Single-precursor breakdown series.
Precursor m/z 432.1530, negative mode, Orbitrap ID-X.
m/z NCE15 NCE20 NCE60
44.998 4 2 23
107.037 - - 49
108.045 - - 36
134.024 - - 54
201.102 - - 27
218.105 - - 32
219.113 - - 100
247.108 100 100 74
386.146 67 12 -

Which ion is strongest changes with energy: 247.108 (C13H15N2O3-) at the low end, 219.113 (C12H15N2O2-) at the high end.
Ion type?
[M+HCOO]-
What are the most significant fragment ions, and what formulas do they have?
386.146 C18H20N5O5-, 247.108 C13H15N2O3-, 219.113 C12H15N2O2-, 218.105 C10H12N5O-, 201.102 C12H13N2O-, 134.024 C7H4NO2-, 108.045 C6H6NO-, 44.998 CHO2-
Suggest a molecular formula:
C18H21N5O5
Elucidated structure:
Cc1noc(CNC(=O)N2CCC(C(=O)Nc3ccc4c(c3)OCO4)CC2)n1
